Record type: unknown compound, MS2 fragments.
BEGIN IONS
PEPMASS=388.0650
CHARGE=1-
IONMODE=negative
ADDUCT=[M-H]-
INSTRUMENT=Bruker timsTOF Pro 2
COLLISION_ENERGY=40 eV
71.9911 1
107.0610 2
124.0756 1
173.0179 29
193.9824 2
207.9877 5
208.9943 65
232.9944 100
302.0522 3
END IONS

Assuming [M-H]-, subtracting the adduct gives 388.0650 + 1.0073 = 389.0723 Da for the neutral.
Taking C17H16ClN5O2S from the 170 candidates at 10 ppm (+2.4 ppm error, RDBE 12).
Candidate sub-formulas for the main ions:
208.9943 C9H6ClN2S-, loss of C8H9N3O2
173.0179 C9H5N2S-, loss of C8H10ClN3O2
Substructure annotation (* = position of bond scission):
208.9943 *Nc1nc(-c2ccccc2Cl)cs1
173.0179 *Nc1nc(-c2ccccc2*)cs1
So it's CC1(Cn2cc(C(=O)Nc3nc(-c4ccccc4Cl)cs3)nn2)COC1, which fits C17H16ClN5O2S.
